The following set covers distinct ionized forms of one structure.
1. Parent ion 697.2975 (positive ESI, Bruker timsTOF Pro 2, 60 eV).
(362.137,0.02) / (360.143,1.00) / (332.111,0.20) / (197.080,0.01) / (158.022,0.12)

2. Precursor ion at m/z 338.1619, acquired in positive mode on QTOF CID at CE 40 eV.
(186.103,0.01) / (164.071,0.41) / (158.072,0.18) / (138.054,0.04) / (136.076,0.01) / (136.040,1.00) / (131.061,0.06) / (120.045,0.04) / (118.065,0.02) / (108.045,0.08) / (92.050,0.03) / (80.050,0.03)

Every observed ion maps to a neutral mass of 337.1541 from 697.2975 as [2M+Na]+; 337.1546 from 338.1619 as [M+H]+.
Question: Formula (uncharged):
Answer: C18H19N5O2
Question: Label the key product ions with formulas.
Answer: from the [M+H]+ precursor, 164.071 C9H10NO2+, 158.072 C9H8N3+, 136.040 C7H6NO2+, 131.061 C8H7N2+, 108.045 C6H6NO+
Question: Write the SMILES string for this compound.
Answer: CCOc1nc(C)ccc1C(=O)NCc1cccnc1-n1cccn1
